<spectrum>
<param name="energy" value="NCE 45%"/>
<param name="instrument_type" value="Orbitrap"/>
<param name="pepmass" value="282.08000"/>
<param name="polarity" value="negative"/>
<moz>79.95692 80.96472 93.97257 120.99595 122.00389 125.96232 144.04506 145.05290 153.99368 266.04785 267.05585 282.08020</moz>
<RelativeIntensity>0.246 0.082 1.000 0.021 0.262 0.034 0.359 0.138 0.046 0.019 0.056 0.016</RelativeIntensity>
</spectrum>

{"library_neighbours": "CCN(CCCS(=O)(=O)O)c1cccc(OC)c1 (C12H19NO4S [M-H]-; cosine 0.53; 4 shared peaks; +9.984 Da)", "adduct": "[M]-", "formula": "C13H16NO4S+", "fragments": "144.04506 C9H6NO-; 122.00389 C3H6O3S-; 93.97257 CH2O3S-", "smiles": "COc1ccc2c(ccc[n+]2CCCS(=O)(=O)O)c1"}
